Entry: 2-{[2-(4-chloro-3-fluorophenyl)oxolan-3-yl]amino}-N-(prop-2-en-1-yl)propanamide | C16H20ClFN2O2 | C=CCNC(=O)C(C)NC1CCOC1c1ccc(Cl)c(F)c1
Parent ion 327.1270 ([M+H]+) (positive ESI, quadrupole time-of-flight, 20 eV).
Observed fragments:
> 30 %: [199.0338 [C10H9ClFO+] 242.0747 [C12H14ClFNO+] 297.1168 [C15H19ClFN2O+] 309.1173 [C16H19ClFN2O+]]
5–30 %: [129.1030 [C6H13N2O+] 198.0490 [C10H10ClFN+] 224.0645 [C12H12ClFN+] 327.1277 [C16H21ClFN2O2+]]
